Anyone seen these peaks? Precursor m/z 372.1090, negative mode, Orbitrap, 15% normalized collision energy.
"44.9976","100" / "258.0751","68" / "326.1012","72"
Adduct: [M+HCOO]-
Candidate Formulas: C18H17NO5 (+0.4 ppm), C12H18N5O4P (+3.5 ppm), C11H20ClF2N5S (+3.7 ppm); 24 CHNOPSFCl formulas within 5 ppm
Formula: C18H17NO5
Groups: amide; alcohol; methoxy; benzene ring; furan
Smiles: COc1ccc(C(=O)NCC(O)(c2ccoc2)c2ccco2)cc1
